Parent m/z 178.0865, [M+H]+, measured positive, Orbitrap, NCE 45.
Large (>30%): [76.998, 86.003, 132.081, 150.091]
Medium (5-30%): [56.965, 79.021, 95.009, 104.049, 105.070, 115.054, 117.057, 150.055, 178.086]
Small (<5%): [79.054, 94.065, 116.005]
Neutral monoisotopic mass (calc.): 177.0790
Formula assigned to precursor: C10H12NO2+
Which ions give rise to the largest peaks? 150.091 C9H12NO+, 132.081 C9H10N+, 117.057 C8H7N+
Losses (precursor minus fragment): CO (carbon monoxide) to 150.091, CH2O2 (formic acid (or H2O + CO)) to 132.081
MolecularFormula: C10H11NO2
Double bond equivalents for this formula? 6
Groups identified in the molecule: carboxylic acid; pyridine
Resolved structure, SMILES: O=C(O)c1ccc2c(n1)CCCC2
